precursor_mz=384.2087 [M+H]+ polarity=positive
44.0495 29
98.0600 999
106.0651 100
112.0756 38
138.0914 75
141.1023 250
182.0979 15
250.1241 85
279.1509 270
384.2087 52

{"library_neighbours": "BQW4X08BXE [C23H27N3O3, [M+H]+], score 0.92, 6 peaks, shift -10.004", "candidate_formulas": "C14H28ClF2N7O (+0.6 ppm), C13H28F2N7O2P (+1.1 ppm), C22H26FN3O2 (+1.4 ppm); 27 CHNOPSFCl formulas within 5 ppm", "formula": "C22H26FN3O2", "precursor_ion": "C22H27FN3O2+", "np_class": "Alkaloids; Tryptophan alkaloids", "smiles": "c1(F)ccc(OCCCN2CCC3(CC2)C(=O)NCN3c2ccccc2)cc1", "name": "Spiramide", "main_genus": "Spiraea", "instrument": "Orbitrap ID-X", "collision_energy": "30% (normalized)"}
